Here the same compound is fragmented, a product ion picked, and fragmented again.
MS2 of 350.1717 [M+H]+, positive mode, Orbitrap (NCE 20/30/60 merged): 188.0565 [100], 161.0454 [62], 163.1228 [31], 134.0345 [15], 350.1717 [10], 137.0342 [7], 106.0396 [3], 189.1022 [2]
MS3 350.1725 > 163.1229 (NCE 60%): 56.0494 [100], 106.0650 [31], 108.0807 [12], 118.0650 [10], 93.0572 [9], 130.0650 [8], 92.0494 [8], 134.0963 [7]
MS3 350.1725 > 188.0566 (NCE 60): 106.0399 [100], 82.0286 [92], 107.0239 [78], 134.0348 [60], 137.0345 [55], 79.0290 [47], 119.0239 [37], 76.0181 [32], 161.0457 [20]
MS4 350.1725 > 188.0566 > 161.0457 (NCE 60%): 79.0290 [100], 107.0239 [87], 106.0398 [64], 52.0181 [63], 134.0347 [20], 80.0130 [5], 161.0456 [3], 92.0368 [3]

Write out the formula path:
C18H20N7O+ -(C8H5N5O)-> C10H15N2+
C18H20N7O+ -(C10H14N2)-> C8H6N5O+ -(CHN)-> C7H5N4O+
FORMULA: C18H19N7O
SMILES: O=C(Nc1ccc(-n2nccn2)nc1)N1CCC(c2cccnc2)CC1
